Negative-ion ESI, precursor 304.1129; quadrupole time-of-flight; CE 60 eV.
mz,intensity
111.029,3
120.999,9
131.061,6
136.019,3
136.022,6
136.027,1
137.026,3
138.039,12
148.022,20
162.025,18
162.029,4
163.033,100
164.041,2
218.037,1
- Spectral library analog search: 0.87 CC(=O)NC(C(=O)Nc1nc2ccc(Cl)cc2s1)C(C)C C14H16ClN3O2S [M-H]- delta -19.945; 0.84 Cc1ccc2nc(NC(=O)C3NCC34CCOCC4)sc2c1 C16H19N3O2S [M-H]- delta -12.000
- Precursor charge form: [M-H]-
- Exact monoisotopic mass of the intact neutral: 305.1198
- Write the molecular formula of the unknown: C15H19N3O2S
- Please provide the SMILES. CC(=O)NC(C(=O)Nc1nc2c(C)cccc2s1)C(C)C
